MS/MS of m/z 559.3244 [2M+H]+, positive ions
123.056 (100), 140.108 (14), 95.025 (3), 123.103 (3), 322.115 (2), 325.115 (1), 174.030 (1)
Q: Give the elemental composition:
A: C14H21N3O3
Q: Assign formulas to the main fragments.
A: 140.108 C8H14NO+, 123.056 C6H7N2O+, 95.025 C4H3N2O+
Q: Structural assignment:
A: CCn1cc(C(=O)N2CCCCC2CCC(=O)O)cn1
Q: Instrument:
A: Bruker timsTOF Pro 2
Q: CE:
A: 60 eV
Q: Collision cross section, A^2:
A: 225.0
